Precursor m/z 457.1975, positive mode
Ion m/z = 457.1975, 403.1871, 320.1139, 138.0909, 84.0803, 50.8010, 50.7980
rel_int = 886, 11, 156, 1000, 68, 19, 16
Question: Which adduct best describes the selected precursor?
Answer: [M+H]+
Question: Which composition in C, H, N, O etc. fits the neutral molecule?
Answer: C25H24N6O3
Question: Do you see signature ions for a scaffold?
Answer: 84.0803 = tetrahydropyridinium (piperidine type)
Question: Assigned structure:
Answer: c1ccccc1Oc1ccc(-n2c(=O)n(C3CCCN(C(=O)C=C)C3)c3ncnc(N)c32)cc1
Question: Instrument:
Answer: Orbitrap ID-X
Question: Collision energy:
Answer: NCE 20%
